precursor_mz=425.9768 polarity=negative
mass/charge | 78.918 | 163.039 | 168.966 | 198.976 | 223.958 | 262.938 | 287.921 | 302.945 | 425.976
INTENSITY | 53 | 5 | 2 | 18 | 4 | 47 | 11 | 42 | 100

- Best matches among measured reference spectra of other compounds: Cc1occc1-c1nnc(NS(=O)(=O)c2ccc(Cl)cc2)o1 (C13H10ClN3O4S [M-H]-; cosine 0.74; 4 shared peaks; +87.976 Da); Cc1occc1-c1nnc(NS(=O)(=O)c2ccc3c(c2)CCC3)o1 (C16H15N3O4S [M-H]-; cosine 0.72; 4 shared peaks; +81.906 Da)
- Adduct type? [M-H]-
- Mass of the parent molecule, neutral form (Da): 426.9838
- Give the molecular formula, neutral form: C15H14BrN3O5S
- Connectivity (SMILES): c1cc(-c2nnc(NS(=O)(=O)c3cc(Br)c(C)cc3OC)o2)c(C)o1
- Which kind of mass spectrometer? Bruker timsTOF Pro 2
- CE: stepped 20/40/60 eV
- Collision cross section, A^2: 185.2
